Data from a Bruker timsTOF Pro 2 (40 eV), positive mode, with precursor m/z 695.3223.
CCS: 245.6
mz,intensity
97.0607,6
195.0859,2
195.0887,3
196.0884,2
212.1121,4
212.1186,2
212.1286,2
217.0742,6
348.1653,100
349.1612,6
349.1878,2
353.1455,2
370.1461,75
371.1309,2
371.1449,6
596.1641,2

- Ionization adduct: [2M+H]+
- What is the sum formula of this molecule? C14H20F3N5O2
- Sum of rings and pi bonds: 6
- What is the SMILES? FC(F)(F)C(C)(NC(=O)Nc1ccn(CC(=O)N(C)C)n1)C1CC1
